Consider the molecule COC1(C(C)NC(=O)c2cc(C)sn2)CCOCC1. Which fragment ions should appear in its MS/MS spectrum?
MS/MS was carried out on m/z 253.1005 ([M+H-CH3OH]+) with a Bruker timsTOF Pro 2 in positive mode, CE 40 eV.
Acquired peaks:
70.995 <4> | 77.037 <3> | 81.070 <3> [C6H9+] | 82.065 <2> [C5H8N+] | 91.054 <7> [C7H7+] | 93.070 <3> [C7H9+] | 98.006 <55> [C4H4NS+] | 111.081 <14> [C7H11O+] | 126.001 <100> [C5H4NOS+] | 143.029 <3> [C5H7N2OS+]
Collision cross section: 155.8
